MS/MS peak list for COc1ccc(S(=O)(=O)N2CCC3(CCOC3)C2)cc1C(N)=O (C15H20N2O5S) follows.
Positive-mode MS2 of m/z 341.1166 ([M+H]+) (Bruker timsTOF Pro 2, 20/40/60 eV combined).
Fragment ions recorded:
low, below 5% at m/z 107.0375 120.0214 122.0609 243.0433.
mid, 5-30% at m/z 77.0389 95.0498 123.0445 134.0369 135.0418 151.0397 199.0064 214.0169 326.0896 341.1174.
high, above 30% of base peak at m/z 150.0557 324.0905.
Ion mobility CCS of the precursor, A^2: 172.0
